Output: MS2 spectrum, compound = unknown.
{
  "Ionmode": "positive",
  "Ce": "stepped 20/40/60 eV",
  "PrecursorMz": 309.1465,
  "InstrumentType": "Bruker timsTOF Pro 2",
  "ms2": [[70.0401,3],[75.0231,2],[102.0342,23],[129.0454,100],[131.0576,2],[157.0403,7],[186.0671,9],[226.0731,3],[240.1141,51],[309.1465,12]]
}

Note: [M+H]+ assumed; M = 309.1465 - 1.0073 = 308.1392 Da.
37 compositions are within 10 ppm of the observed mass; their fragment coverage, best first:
C16H16N6O +2.2 ppm, 99%
C13H17FN6O2 -1.6 ppm, 97%
C14H21N4O2P -3.2 ppm, 72%
C13H20N6OS -8.8 ppm, 72%
C15H20N2O5 +6.5 ppm, 68%
Candidate C16H16N6O preferred (+2.2 ppm, RDBE 12); candidates such as C13H17FN6O2 achieve the same coverage only with more heteroatom kinds.
Assign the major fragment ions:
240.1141 C14H14N3O+, loss of C2H3N3
186.0671 C10H8N3O+, loss of C6H9N3
157.0403 C9H5N2O+, loss of C7H12N4
129.0454 C8H5N2+, loss of C8H12N4O
Pieces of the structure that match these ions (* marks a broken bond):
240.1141 *C1CCN(C(=O)c2cnc3ccccc3n2)CC1
157.0403 *C(=O)c1cnc2ccccc2n1
129.0454 *c1cnc2ccccc2n1
Formula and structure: C16H16N6O; n1cc(C(=O)N2CCC(n3cncn3)CC2)nc2ccccc12
